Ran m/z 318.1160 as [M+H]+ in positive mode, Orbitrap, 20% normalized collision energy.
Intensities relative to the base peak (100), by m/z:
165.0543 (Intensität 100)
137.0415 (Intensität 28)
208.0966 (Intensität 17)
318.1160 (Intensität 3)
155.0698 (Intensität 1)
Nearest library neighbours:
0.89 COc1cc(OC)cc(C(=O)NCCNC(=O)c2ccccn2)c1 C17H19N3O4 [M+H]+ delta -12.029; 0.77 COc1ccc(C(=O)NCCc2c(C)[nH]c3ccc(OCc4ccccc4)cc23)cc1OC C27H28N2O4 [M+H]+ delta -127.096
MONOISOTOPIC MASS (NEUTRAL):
317.1086
Determine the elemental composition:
C17H19NO3S
Peak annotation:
208.0966 C11H14NO3+, 165.0543 C9H9O3+, 137.0415 C8H9S+
What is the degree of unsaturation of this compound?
9
Which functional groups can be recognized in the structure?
amide, methoxy, thioether, benzene ring
Translate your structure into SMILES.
N(CCSc1ccccc1)C(=O)c1cc(OC)cc(OC)c1
